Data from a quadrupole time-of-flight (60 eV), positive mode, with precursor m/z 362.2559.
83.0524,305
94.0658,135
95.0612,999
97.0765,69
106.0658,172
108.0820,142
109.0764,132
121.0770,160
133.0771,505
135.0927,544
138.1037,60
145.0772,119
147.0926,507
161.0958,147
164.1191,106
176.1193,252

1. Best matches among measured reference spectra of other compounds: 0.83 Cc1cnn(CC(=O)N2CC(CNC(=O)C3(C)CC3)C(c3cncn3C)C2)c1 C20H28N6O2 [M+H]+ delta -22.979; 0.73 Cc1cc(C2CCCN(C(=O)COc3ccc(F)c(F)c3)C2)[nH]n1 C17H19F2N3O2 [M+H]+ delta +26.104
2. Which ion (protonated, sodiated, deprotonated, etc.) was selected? [M+H]+
3. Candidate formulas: C19H31N5O2 (+2.3 ppm), C24H31N3 (-8.8 ppm), C19H36FNO2S (+9.8 ppm); 14 CHNOPSFCl formulas within 10 ppm
4. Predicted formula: C19H31N5O2
5. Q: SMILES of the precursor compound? CN(C)C(=O)CCN1CC(CNC(=O)C2(C)CC2)C(c2cncn2C)C1
